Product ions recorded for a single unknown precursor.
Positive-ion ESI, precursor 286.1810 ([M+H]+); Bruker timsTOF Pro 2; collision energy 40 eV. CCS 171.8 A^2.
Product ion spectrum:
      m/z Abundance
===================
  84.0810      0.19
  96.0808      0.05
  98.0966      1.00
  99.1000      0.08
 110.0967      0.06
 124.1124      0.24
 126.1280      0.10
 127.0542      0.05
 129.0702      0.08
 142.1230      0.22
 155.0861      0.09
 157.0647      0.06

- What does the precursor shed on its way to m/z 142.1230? C10H8O
- Predicted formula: C18H23NO2
- Total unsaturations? 8
- Which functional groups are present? alcohol, tertiary amine, benzene ring, piperidine
- Candidate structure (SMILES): OC(COc1ccc2ccccc2c1)CN1CCCCC1
